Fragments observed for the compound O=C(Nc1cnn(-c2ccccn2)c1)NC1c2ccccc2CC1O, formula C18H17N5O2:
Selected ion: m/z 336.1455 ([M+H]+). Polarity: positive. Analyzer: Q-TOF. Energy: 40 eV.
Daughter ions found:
78.034 54 C5H4N+
79.055 46 C6H7+
91.054 52 C7H7+
105.045 32
105.070 220 C8H9+
115.054 68 C9H7+
131.061 56 C8H7N2+
133.065 604 C9H9O+
159.067 39 C8H7N4+
160.051 89
187.062 999 C9H7N4O+
204.088 103 C9H10N5O+
CCS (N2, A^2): 259.7
